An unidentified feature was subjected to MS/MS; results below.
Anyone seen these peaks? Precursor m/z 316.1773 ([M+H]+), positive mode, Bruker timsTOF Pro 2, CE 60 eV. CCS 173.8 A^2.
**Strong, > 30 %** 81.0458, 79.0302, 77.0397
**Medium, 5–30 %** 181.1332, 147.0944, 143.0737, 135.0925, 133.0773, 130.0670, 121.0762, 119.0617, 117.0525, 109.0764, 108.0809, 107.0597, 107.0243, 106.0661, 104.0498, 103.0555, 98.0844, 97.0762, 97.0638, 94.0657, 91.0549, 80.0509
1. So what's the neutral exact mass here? 315.1695
2. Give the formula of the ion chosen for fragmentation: C16H22N5O2+
3. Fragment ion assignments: 135.0925 C8H11N2+, 121.0762 C7H9N2+, 119.0617 C7H7N2+, 109.0764 C6H9N2+, 94.0657 C6H8N+, 81.0458 C4H5N2+, 79.0302 C4H3N2+, 77.0397 C6H5+
4. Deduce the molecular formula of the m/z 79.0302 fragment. C4H3N2+
5. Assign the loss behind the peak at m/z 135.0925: C8H11N3O2
6. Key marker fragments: 91.0549 = benzyl/tropylium; 77.0397 = phenyl
7. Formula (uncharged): C16H21N5O2
8. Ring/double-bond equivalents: 9
9. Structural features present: amide; methoxy; tertiary amine; benzene ring; pyrrolidine
10. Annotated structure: COC1CC(C(=O)NCc2cccc(-n3cncn3)c2)N(C)C1
